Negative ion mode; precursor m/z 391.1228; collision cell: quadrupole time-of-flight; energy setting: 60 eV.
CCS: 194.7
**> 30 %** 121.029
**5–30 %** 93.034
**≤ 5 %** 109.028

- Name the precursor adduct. [M-H]-
- Which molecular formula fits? C20H22ClFN2O3
- Seeing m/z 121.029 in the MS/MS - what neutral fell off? C13H16ClFN2O
- Annotation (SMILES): C(C)(C)(CNC(=O)N1CCOc2cc(O)ccc2C1)c1cccc(Cl)c1F
